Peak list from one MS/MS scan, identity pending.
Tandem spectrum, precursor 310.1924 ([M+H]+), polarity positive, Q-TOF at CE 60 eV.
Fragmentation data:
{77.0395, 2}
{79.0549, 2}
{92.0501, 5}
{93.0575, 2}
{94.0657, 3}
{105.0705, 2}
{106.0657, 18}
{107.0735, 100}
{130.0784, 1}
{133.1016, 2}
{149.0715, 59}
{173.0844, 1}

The [M+H]+ assignment implies a neutral mass of 310.1924 - 1.0073 = 309.1851 Da.
Accurate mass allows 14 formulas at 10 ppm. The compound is C19H23N3O (+3.3 ppm, 10 rings plus double bonds).
Product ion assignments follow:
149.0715 C8H9N2O+, loss of C11H15N
107.0735 C7H9N+, loss of C12H15N2O
106.0657 C7H8N+, loss of C12H16N2O
92.0501 C6H6N+, loss of C13H18N2O
These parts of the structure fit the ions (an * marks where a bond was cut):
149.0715 *C(=O)NCc1ccc(C)nc1
107.0735 *Cc1ccc(C)nc1
106.0657 *Cc1ccc(C)nc1
92.0501 *c1ccc(C)nc1
So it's Cc1cc(C)c2c(c1)CCN(C(=O)NCc1ccc(C)nc1)C2, which fits C19H23N3O.
